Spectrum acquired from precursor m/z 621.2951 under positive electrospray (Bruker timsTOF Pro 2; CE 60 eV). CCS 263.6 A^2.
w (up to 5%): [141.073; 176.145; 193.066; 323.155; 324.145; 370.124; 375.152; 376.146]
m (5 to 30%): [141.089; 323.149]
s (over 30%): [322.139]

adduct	[2M+Na]+
formula	C18H21NO3
smiles	COCC1(O)CCN(C(=O)c2ccc3ccccc3c2)CC1
